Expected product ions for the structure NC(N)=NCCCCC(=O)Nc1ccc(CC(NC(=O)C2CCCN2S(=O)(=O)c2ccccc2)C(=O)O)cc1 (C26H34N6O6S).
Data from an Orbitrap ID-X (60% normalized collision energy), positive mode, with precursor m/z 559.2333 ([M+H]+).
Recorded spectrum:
> 56.0492 0.02;
> 70.0649 0.05;
> 77.0383 0.14;
> 82.0647 0.03;
> 95.0488 0.19;
> 99.0915 0.03;
> 100.0754 0.27;
> 105.0444 0.03;
> 106.0649 0.02;
> 120.0804 0.04;
> 141.0003 0.54;
> 188.1300 0.03;
> 189.1149 0.03;
> 210.0587 1.00;
> 216.1499 0.04;
> 217.1337 0.09
